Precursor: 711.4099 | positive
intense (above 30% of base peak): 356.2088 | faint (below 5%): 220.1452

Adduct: [2M+H]+
Neutral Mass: 355.2008
Formula: C19H25N5O2
Smiles: c1(CC(=O)N2CC3CCCC3(c3nnc(C4CC4)o3)C2)c(C)n[nH]c1C
Instrument: Bruker timsTOF Pro 2
Collision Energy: 40 eV
Ccs: 269.3
